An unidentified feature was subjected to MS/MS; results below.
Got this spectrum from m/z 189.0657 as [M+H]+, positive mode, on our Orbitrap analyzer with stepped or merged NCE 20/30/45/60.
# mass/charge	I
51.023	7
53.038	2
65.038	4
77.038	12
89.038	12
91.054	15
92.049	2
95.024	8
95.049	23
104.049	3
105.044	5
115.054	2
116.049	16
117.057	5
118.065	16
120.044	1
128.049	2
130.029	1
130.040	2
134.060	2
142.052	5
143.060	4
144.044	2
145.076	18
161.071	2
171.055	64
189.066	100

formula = C10H8N2O2
smiles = O=C(O)c1ccnn1-c1ccccc1
name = 1-phenyl-1H-pyrazole-5-carboxylic acid
